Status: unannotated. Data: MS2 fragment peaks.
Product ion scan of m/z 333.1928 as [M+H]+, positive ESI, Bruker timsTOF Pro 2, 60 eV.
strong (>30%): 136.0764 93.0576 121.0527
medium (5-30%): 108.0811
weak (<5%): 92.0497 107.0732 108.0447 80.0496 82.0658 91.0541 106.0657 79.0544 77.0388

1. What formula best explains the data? C17H24N4O3
2. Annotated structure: CCc1c(C(=O)NCC2CC(c3nc(C)no3)CC2O)ccn1C
